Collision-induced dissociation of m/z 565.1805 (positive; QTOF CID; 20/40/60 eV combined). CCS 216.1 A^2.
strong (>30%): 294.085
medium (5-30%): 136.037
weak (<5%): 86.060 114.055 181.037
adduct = [2M+Na]+
neutral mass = 271.0957
formula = C14H13N3O3
fragments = 294.085 C14H13N3NaO3+
smiles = CC(=O)N(C)Cc1nc(-c2cc3ccccc3o2)no1
